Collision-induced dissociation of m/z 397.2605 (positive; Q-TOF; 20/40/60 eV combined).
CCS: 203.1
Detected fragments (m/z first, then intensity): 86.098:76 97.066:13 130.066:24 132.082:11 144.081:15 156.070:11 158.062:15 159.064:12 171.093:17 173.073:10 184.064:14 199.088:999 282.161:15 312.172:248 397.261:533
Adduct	[M+H]+
Formula	C23H32N4O2
Smiles	Cc1ccccc1-n1ncc(C(=O)NCC2(N3CCCCC3)CCOCC2)c1C
